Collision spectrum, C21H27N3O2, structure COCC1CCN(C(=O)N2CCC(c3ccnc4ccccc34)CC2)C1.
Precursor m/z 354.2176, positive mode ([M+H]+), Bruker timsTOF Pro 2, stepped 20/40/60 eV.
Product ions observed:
#mz, Relative intensity, Annotation
142.087, 0.161, C7H12NO2+
167.073, 0.067, C12H9N+
168.081, 0.121, C12H10N+
181.088, 0.082, C13H11N+
182.096, 0.069, C13H12N+
196.112, 0.097, C14H14N+
239.118, 0.314, C15H15N2O+
354.218, 1.000, C21H28N3O2+
Collision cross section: 195.7
